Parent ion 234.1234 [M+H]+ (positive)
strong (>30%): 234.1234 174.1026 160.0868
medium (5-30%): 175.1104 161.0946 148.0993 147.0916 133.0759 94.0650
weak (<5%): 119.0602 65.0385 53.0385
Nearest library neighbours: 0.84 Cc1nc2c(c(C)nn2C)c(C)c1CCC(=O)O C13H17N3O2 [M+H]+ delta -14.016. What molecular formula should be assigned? C12H15N3O2. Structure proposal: Cc1cc2nc(C)c(CCC(=O)O)c(C)n2n1. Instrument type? Orbitrap ID-X, MSn scans merged into one pseudo-MS2. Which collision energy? NCE 20/40/45/60 merged.
